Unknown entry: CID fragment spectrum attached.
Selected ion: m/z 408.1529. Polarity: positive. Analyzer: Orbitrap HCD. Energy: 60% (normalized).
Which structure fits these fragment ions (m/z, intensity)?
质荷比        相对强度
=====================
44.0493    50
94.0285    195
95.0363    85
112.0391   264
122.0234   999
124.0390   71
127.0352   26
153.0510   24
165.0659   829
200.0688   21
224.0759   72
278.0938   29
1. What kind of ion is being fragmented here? [M+H]+
2. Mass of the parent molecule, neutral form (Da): 407.1457
3. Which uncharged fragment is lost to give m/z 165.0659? C12H12F3NO
4. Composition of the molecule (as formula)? C20H20F3N3O3
5. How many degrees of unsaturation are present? 11
6. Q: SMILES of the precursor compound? CC(C)Oc1cncc(C(=O)N2CCNC(=O)C2c2ccc(C(F)(F)F)cc2)c1
